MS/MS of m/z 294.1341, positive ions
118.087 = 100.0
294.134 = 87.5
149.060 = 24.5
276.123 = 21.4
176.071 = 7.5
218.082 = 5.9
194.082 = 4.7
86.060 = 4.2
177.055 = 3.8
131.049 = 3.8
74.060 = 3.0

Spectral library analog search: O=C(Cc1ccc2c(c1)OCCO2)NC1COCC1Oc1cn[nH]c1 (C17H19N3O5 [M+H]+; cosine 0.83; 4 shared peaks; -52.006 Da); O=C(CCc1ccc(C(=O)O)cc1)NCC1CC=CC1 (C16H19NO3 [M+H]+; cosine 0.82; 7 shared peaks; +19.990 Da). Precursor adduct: [M+H]+. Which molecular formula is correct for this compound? C15H19NO5. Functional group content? carboxylic acid; amide; methoxy; benzene ring. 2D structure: C1OCC(NC(=O)CCc2ccc(C(=O)O)cc2)C1OC. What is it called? rac-4-(2-{[(3R,4R)-4-methoxyoxolan-3-yl]carbamoyl}ethyl)benzoic acid. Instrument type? Bruker timsTOF Pro 2. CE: 20 eV. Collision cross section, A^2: 162.2.
